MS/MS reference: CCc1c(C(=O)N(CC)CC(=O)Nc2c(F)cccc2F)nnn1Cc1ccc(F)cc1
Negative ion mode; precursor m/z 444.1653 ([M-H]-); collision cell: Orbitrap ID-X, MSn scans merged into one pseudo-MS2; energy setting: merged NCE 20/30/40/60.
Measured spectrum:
41.0031 / 15.2, 74.0036 / 69.2, 88.0193 / 21.6, 116.0142 / 49.5, 136.0202 / 100.0, 175.0438 / 11.1, 204.0828 / 13.3, 325.1155 / 12.9
